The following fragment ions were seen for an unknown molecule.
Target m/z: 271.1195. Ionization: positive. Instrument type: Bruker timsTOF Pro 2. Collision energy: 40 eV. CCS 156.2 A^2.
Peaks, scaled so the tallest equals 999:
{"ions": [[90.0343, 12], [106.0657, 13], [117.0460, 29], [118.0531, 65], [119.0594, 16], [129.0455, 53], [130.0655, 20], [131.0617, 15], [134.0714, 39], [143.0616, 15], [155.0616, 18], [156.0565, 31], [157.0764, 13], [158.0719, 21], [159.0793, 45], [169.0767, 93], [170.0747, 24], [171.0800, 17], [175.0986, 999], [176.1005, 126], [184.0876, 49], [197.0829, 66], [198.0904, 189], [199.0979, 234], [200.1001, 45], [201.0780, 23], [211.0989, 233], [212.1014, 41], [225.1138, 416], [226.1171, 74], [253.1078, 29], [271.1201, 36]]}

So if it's [M+H]+, the molecule itself is 271.1195 - 1.0073 = 270.1122 Da.
Candidates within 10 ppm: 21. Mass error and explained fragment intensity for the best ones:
C6H16ClFN8O +1.0 ppm, 50%
C14H14N4O2 +2.0 ppm, 89%
C8H16F2N4O4 -6.4 ppm, 67%
With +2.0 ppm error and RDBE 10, C14H14N4O2 fits the fragments better than the alternatives.
Main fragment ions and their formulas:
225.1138 C13H13N4+, loss of formic acid (or H2O + CO) (CH2O2)
211.0989 C12H11N4+, loss of acetic acid (C2H4O2)
199.0979 C11H11N4+, loss of C3H4O2
197.0829 C11H9N4+, loss of C3H6O2
Candidate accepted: Cc1nc2c3ccccc3nc(CCCC(=O)O)n2n1, C14H14N4O2.
